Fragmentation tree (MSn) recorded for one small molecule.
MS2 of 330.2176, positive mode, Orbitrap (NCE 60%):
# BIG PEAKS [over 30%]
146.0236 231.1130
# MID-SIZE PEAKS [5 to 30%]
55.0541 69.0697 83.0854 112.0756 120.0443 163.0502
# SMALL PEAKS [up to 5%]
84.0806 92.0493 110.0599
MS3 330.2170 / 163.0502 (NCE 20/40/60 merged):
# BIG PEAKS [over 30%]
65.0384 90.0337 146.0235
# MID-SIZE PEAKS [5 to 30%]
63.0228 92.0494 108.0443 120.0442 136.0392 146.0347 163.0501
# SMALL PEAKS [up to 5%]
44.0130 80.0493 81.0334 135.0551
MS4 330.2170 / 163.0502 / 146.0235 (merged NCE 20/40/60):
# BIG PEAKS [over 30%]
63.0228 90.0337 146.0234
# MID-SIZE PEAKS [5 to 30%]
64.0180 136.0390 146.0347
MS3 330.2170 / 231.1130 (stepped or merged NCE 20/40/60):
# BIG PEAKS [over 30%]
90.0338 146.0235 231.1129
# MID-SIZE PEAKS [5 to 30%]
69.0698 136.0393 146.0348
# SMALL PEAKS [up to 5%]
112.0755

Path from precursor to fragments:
C19H28N3O2+, minus C11H21N gives C8H7N2O2+, minus H3N gives C8H4NO2+
C19H28N3O2+, minus C6H13N gives C13H15N2O2+
1. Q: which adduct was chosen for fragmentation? [M+H]+
2. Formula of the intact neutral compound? C19H27N3O2
3. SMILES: O=C(Nc1cccc(C(=O)N2CCCCC2)c1)NC1CCCCC1
